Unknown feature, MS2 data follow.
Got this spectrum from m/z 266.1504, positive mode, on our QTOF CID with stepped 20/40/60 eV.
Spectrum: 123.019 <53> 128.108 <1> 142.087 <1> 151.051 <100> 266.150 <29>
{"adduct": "[M+H]+", "formula": "C13H19N3O3", "smiles": "CCOC1CCN(C(=O)c2cnn3c2OCCC3)C1"}
